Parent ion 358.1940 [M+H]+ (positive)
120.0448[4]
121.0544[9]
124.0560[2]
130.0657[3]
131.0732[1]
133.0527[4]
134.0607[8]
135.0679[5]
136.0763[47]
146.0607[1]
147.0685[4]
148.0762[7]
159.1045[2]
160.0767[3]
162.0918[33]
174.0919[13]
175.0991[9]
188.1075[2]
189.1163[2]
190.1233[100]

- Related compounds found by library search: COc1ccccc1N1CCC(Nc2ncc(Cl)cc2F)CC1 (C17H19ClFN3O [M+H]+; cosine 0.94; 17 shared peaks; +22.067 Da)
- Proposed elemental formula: C20H24FN3O2
- Give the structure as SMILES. COc1ccccc1N1CCC(NC(C(N)=O)c2ccc(F)cc2)CC1
- Which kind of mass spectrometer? Bruker timsTOF Pro 2
- Energy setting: 40 eV
